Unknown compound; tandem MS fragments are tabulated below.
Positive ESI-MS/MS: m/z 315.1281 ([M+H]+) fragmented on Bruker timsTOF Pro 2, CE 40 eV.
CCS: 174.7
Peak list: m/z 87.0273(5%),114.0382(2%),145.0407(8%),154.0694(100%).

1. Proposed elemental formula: C16H18N4OS
2. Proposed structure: Cc1nc(C(C)(C)NC(=O)c2cccc3cn[nH]c23)sc1C
